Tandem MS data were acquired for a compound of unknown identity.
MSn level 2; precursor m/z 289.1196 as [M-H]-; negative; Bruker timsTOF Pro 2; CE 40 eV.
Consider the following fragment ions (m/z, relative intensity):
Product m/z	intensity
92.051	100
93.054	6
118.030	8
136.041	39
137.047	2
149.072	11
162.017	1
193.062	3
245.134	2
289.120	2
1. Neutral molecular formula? C15H18N2O4
2. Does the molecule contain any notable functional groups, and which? carboxylic acid, amide, lactam, benzene ring
3. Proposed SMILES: O=C(CN1CCCCCC1=O)Nc1ccc(C(=O)O)cc1
